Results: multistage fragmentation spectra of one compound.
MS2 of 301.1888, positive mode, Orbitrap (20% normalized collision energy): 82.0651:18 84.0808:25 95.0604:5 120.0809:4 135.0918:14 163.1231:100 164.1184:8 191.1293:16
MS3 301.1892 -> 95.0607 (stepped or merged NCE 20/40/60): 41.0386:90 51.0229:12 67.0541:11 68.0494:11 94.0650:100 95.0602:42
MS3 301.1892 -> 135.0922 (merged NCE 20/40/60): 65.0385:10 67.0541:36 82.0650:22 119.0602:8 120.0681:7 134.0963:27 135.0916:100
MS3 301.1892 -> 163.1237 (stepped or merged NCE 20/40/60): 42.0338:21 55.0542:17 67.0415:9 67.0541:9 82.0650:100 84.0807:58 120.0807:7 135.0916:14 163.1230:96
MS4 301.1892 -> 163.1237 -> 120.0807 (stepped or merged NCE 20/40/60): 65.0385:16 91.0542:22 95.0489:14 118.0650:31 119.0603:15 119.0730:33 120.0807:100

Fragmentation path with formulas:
C14H21N8+ -(C6H10N6)-> C8H11N2+
Q: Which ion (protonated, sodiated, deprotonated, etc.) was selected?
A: [M+H]+
Q: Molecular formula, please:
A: C14H20N8
Q: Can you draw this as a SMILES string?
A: c1c(C2CC2)nnn1C1CCN(Cc2nnnn2C2CC2)C1
